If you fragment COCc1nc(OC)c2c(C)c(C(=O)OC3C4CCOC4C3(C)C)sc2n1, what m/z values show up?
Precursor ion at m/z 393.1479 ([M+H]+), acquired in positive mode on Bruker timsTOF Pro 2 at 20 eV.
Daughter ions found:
mass/charge,I(rel),label
237.033,0.261,
269.060,1.000,
291.080,0.068,C14H15N2O3S+
361.123,0.053,C18H21N2O4S+
393.149,0.907,C19H25N2O5S+
